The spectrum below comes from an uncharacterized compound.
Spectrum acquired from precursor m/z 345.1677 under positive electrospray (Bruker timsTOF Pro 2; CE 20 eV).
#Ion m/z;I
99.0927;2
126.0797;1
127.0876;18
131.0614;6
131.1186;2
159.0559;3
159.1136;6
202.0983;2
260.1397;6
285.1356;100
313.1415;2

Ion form [M+H]+; neutral M computed as 345.1677 - 1.0073 = 344.1604.
Mass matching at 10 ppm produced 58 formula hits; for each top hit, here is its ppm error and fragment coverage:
C13H21FN6O4 -1.2 ppm, 97%
C16H20N6O3 +2.1 ppm, 100%
C11H21ClN10O +4.6 ppm, 97%
C14H17FN10 -5.1 ppm, 94%
C10H21N10O2P +5.1 ppm, 100%
Equal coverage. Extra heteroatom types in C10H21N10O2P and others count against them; C16H20N6O3 stands (+2.1 ppm, RDBE 10).
Fragment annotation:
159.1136 C7H15N2O2+, loss of C9H6N4O
127.0876 C6H11N2O+, loss of C10H10N4O2
These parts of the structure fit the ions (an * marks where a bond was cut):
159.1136 *N1CCN(CCOC)C(=O)C1
127.0876 *CCN1CCN(*)CC1=O
This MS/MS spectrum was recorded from COCCN1CCN(C(=O)Cc2ccc(-n3cnnn3)cc2)CC1=O, which has the formula C16H20N6O3.
